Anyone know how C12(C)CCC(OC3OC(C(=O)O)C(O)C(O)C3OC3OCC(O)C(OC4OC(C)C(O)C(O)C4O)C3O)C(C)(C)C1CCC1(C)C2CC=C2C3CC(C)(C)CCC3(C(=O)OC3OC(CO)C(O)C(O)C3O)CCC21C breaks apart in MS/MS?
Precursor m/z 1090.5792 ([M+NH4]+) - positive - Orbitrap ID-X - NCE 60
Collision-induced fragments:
big peaks (over 30%)	81.0697,95.0853,107.0853,109.1008,119.0852,121.1009,189.1636,201.1637
